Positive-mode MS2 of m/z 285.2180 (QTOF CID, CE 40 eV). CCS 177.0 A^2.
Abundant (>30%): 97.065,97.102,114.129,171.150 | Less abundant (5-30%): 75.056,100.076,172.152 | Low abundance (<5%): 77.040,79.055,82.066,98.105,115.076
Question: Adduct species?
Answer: [M+H]+
Question: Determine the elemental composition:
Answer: C15H28N2O3
Question: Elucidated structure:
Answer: CC1CCC(NC(=O)CNC2(CO)CCOCC2)CC1
